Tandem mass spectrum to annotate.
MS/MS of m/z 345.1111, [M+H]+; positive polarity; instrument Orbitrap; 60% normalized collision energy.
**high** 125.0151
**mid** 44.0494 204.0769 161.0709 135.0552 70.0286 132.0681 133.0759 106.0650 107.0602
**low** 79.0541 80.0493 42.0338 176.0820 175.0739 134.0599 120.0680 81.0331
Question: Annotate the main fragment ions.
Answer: 204.0769 C10H10N3O2+; 161.0709 C9H9N2O+; 135.0552 C7H7N2O+; 133.0759 C8H9N2+; 132.0681 C8H8N2+; 125.0151 C7H6Cl+; 70.0286 C3H4NO+; 44.0494 C2H6N+
Question: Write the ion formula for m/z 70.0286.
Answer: C3H4NO+
Question: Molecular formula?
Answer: C17H17ClN4O2
Question: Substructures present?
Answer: urea; benzene ring; furan; pyrazole; aryl chloride
Question: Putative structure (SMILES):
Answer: O=C(NCCn1cc(-c2ccoc2)cn1)NCc1ccc(Cl)cc1
